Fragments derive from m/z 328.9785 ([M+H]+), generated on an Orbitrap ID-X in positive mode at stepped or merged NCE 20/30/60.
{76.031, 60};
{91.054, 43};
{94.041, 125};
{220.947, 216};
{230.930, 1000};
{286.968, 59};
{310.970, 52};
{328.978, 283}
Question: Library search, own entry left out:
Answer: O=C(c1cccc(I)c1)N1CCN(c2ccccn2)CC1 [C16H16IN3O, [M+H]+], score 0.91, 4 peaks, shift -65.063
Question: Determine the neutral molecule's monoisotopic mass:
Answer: 327.9709
Question: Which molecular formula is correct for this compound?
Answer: C11H9IN2O2
Question: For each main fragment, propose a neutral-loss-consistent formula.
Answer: 286.968 C9H8IN2O+, 230.930 C7H4IO+, 76.031 C6H4+
Question: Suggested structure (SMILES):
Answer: Cc1cc(NC(=O)c2cccc(I)c2)no1
Question: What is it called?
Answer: 3-iodo-N-(5-methyl-1,2-oxazol-3-yl)benzamide
